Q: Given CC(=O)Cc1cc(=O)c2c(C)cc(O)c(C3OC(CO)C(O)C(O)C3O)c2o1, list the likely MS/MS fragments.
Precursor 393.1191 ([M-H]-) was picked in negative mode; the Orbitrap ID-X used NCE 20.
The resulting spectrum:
273.075 / 62 (C15H13O5-)
303.086 / 5 (C16H15O6-)
393.117 / 100 (C19H21O9-)
